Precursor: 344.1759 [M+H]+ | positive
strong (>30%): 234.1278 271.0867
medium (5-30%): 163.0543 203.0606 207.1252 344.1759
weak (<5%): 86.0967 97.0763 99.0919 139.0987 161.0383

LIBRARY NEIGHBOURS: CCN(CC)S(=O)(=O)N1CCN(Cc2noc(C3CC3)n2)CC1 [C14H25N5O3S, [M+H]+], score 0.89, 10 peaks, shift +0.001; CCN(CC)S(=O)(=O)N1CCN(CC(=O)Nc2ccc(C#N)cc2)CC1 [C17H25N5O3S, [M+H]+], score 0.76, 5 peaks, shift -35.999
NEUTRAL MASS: 343.1678
CANDIDATE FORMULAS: C15H31Cl2NO3 (+1.5 ppm), C14H25N5O3S (+2.4 ppm), C21H26ClNO (-4.9 ppm), C14H25F4N3S (-5.6 ppm), C19H25N3OS (-9.4 ppm); 44 CHNOPSFCl formulas within 10 ppm
FORMULA: C14H25N5O3S
PRECURSOR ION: C14H26N5O3S+
GROUPS: tertiary amine; sulfonamide; piperazine
SMILES: CC(C)N(C)S(=O)(=O)N1CCN(Cc2noc(C3CC3)n2)CC1
INSTRUMENT: Bruker timsTOF Pro 2
COLLISION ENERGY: 20 eV
CCS: 182.5
